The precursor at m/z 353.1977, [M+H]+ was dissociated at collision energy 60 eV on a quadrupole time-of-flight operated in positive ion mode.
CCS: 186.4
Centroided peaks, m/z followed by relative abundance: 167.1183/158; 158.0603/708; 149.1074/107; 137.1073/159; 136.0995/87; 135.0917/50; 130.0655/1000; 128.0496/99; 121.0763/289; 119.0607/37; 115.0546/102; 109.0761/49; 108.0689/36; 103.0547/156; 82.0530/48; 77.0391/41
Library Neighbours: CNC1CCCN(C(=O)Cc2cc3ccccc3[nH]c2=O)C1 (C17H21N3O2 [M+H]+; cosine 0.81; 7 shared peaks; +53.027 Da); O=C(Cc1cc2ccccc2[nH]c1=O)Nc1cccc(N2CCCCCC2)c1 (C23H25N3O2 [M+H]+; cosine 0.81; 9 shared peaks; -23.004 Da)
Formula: C20H24N4O2
Smiles: CCn1ccnc1C1OCCC1CNCc1cc2ccccc2nc1O
